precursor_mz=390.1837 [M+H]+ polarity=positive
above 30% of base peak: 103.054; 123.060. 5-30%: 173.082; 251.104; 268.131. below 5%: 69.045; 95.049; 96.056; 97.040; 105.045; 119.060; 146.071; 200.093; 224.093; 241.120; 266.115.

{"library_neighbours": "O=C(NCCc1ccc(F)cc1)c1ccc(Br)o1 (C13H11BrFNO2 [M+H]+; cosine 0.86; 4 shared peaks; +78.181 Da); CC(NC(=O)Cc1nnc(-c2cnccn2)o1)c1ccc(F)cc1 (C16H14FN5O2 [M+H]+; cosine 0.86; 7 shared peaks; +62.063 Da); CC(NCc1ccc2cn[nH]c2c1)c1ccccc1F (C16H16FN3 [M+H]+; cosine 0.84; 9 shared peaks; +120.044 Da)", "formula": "C21H20FN7", "groups": "benzene ring; pyridine; pyrazole; aryl fluoride", "smiles": "CC(Nc1cc(-c2cnn(C)c2)cc(Nc2cnccn2)n1)c1ccc(F)cc1", "name": "ilginatinib", "instrument": "Orbitrap ID-X", "collision_energy": "NCE 60%"}
